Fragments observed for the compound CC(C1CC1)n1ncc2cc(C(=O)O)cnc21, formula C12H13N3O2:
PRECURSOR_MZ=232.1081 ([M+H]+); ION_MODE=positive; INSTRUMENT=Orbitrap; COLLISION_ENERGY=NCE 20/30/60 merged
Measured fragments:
**Weak [up to 5%]** 53.0383,118.0397,136.0391,190.0611
**Medium [5 to 30%]** 41.0384,65.0382,69.0696,80.0491,92.0491,108.0441,136.0504,176.0454
**Strong [over 30%]** 164.0453,232.1077
